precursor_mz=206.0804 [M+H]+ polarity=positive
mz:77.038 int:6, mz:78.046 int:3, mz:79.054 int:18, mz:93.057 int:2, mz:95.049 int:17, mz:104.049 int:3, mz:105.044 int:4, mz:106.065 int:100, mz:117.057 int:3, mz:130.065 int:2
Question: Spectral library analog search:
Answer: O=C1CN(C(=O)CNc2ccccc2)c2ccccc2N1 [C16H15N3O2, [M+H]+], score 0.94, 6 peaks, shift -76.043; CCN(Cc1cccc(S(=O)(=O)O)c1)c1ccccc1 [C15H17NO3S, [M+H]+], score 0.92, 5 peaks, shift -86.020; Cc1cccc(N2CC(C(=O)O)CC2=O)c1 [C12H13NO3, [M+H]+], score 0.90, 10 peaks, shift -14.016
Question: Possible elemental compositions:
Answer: C6H12ClN5O (+0.4 ppm), C5H12N5O2P (+1.3 ppm), C9H13F2NS (-2.7 ppm), C11H11NO3 (-3.8 ppm); 5 CHNOPSFCl formulas within 5 ppm
Question: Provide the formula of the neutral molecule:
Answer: C11H11NO3
Question: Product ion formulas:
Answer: 106.065 C7H8N+; 79.054 C6H7+; 77.038 C6H5+
Question: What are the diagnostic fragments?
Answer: 77.038 = phenyl
Question: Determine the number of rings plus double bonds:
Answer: 7
Question: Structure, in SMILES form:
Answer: O=C(O)C1CC(=O)N(c2ccccc2)C1
Question: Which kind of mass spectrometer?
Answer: Orbitrap ID-X
Question: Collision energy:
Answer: NCE 60%
